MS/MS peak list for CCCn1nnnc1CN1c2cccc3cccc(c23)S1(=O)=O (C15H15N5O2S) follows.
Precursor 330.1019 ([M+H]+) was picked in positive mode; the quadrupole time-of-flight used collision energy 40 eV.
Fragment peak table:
s 30-100%: m/z 218.0275 [C11H8NO2S+], 154.0656 [C11H8N+], 127.0546 [C10H7+]
m 5-30%: m/z 173.0299 [C10H7NS+], 172.0220 [C10H6NS+], 167.0713
w 0-5%: m/z 142.0657 [C10H8N+], 170.0604, 201.0246, 168.0704, 115.0548, 85.0516 [C2H5N4+]
